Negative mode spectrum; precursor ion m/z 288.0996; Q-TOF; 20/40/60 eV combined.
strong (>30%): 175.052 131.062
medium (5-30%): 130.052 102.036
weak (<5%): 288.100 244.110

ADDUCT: [M-H]-
FORMULA: C14H15N3O4
SMILES: O=C(O)C1COCCN1C(=O)Cn1ncc2ccccc21
NAME: 4-[2-(1H-indazol-1-yl)acetyl]morpholine-3-carboxylic acid
